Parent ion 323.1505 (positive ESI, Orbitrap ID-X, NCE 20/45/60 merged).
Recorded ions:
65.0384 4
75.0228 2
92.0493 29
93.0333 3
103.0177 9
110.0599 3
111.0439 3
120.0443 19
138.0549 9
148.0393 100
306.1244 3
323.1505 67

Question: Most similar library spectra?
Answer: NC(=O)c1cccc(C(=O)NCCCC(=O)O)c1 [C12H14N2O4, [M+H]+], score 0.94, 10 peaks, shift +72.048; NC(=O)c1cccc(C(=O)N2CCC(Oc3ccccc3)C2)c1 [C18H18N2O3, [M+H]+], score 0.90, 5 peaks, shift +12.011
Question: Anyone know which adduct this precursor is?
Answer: [M+H]+
Question: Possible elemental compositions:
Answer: C18H18N4O2 (+0.8 ppm), C15H27FO2S2 (-1.3 ppm), C7H21ClF2N8O2 (-3.7 ppm), C16H23N2O3P (-4.4 ppm); 21 CHNOPSFCl formulas within 5 ppm
Question: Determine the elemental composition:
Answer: C18H18N4O2
Question: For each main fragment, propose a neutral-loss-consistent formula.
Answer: 148.0393 C8H6NO2+, 120.0443 C7H6NO+, 92.0493 C6H6N+
Question: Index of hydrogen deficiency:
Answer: 12
Question: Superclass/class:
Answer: Organoheterocyclic compounds > Benzimidazoles
Question: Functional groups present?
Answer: amide, benzene ring, imidazole
Question: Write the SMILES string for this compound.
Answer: C(=O)(Nc1nc2ccccc2n1CCC)c1cccc(C(N)=O)c1
Question: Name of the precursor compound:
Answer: Takinib
